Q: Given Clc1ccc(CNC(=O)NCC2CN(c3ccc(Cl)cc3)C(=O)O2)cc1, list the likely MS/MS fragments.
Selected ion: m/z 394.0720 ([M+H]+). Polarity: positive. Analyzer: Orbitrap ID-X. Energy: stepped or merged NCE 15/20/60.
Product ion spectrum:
• 125.0147:100
• 227.0581:82
• 56.0491:25
• 140.0256:12
• 166.0415:7
• 394.0726:6
• 131.0724:5
• 130.0645:4
• 154.0413:3
• 89.0381:2
